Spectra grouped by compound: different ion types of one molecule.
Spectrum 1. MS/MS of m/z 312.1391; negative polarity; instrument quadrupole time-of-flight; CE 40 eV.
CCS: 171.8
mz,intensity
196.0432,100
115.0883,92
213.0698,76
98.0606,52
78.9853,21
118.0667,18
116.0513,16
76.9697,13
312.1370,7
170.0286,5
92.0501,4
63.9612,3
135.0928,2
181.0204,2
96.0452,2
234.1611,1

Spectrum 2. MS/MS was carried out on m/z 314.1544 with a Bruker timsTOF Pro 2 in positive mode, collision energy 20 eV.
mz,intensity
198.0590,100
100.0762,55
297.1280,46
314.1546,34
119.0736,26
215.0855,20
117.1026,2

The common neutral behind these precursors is 313.1464 from 312.1391 as [M-H]-, 313.1471 from 314.1544 as [M+H]+.
{"formula": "C14H23N3O3S", "fragments": "from the [M-H]- precursor, 213.0698 C9H13N2O2S-; 196.0432 C9H10NO2S-; 115.0883 C5H11N2O-; 98.0606 C5H8NO-; 78.9853 CH3O2S-", "smiles": "CC(N)CCC(=O)NC(C)c1ccccc1NS(C)(=O)=O"}
